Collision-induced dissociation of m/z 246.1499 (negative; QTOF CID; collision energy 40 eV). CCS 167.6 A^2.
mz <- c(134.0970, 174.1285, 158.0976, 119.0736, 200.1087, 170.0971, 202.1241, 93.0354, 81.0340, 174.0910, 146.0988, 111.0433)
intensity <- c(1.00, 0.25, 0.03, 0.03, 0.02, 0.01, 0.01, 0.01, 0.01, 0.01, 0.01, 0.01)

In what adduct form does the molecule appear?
[M-H]-
Which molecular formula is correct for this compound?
C15H21NO2
Compound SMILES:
CCc1cc(NC(=O)CC2CCOC2)ccc1C
